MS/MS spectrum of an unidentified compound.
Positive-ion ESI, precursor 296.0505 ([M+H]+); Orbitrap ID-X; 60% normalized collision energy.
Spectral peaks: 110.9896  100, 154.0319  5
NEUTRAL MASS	295.0434
FRAGMENTS	154.0319 C7H8NOS+, 110.9896 C5H3OS+
FORMULA	C14H14ClNO2S
SMILES	Cc1cc(Cl)ccc1OCCNC(=O)c1cccs1
